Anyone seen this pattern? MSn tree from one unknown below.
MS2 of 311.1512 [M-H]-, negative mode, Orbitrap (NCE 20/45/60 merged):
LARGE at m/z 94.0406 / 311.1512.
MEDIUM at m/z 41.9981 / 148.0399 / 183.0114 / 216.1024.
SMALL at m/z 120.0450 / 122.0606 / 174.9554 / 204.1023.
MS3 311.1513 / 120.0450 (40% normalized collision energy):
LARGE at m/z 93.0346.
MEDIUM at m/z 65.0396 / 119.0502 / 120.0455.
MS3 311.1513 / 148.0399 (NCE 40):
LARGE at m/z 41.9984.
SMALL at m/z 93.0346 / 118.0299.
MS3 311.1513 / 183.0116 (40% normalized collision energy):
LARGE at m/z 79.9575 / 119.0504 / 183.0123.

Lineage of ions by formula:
C17H19N4O2-, minus C10H13N3O gives C7H6NO-
C17H19N4O2-, minus C9H13N3 gives C8H6NO2-
Formula: C17H20N4O2
Smiles: O=C(NCc1cccc(O)c1)C1CCN(c2cnccn2)CC1
